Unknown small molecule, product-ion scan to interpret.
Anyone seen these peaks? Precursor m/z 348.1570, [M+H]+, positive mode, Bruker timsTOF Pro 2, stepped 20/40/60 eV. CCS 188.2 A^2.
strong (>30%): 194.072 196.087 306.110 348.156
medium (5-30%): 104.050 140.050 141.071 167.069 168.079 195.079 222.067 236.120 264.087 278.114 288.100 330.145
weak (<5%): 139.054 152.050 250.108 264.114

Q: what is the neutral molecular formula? C18H17N7O
Candidate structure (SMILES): c1nn(C(C)C)c2nc(-c3ccccc3)cc(C(=O)Nc3nnc[nH]3)c12
